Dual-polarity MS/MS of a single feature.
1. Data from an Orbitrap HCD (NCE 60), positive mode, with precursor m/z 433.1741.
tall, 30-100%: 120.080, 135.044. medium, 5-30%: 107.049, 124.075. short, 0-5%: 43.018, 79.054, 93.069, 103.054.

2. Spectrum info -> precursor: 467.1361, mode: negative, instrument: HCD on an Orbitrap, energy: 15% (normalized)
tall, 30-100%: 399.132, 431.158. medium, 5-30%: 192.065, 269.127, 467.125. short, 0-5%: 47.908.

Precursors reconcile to 432.1668 from 433.1741 as [M+H]+; 432.1667 from 467.1361 as [M+Cl]-.
Empirical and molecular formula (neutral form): C25H24N2O5. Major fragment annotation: from the [M+H]+ precursor, 135.044 C8H7O2+; 124.075 C7H10NO+; 120.080 C8H10N+; 107.049 C7H7O+; 103.054 C8H7+. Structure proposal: COc1cccc(NC(=O)C(Cc2ccccc2)NC(=O)C2COc3ccccc3O2)c1. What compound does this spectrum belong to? EiM08-08788.
